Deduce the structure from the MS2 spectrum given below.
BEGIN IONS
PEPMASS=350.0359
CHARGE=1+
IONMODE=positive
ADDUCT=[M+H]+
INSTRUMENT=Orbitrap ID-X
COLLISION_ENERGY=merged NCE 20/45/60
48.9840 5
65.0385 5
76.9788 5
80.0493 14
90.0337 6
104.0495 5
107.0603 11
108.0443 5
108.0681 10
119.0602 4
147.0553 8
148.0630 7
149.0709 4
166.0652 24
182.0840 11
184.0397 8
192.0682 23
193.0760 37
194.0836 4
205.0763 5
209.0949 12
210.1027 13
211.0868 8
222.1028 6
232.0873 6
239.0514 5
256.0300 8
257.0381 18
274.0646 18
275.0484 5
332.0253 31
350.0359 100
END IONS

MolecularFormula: C15H12ClN3O3S
Structural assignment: c1ccc2c(c1)S(=O)(=O)N=C2Nc1cccc(NC(=O)CCl)c1
